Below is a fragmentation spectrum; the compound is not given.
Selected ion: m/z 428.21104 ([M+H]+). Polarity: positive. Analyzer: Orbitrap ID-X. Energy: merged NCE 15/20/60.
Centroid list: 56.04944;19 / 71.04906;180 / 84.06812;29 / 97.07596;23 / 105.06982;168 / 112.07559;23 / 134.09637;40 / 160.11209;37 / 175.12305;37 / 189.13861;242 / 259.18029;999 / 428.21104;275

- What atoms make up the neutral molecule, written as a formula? C22H29N5O2S
- What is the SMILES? CC(=O)Nc1ccc(SCCCC(=O)N2CCN(CCc3ccccc3)CC2)nn1
